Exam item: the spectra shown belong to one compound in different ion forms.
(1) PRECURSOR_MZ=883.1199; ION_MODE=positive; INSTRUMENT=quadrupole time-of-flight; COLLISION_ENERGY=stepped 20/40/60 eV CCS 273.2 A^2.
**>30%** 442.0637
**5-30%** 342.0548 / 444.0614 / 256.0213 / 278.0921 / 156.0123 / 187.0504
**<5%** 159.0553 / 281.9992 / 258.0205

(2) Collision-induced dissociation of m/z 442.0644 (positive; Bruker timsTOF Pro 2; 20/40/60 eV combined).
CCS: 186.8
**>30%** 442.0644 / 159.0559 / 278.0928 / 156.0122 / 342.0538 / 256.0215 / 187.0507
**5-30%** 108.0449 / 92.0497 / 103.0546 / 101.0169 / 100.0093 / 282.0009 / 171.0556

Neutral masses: 441.0563 from 883.1199 as [2M+H]+, 441.0571 from 442.0644 as [M+H]+.
- What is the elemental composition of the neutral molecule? C19H15N5O4S2
- Give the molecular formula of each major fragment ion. from the [2M+H]+ precursor, 442.0637 C19H16N5O4S2+, 278.0921 C16H12N3O2+, 187.0504 C10H7N2O2+, 159.0553 C9H7N2O+, 156.0123 C6H6NO2S+
- Connectivity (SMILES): c1cnc(NS(=O)(=O)c2ccc(NC(=O)Cc3n[nH]c(=O)c4ccccc34)cc2)s1
